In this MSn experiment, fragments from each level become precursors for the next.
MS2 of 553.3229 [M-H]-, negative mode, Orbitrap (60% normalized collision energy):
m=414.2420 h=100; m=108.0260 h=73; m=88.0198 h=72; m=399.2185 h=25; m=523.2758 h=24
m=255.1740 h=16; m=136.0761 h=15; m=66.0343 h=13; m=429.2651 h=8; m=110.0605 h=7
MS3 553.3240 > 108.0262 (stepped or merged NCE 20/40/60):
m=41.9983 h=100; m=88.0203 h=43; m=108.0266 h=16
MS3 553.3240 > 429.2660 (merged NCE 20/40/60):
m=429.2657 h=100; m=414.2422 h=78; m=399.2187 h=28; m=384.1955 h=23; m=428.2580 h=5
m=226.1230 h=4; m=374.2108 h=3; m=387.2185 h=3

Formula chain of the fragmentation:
C33H43F2N2O3- -(C30H39NO2)-> C3H4F2NO-
C33H43F2N2O3- -(C4H8F2NO)-> C29H35NO2-
1. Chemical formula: C33H44F2N2O3
2. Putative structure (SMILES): N(C(=O)C(C)(F)F)C12CCC(C)(C)CC1C1C(=O)C=C3C4(C)C=C(C#N)C(=O)C(C)(C)C4CCC3(C)C1(C)CC2
3. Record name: Omaveloxolone
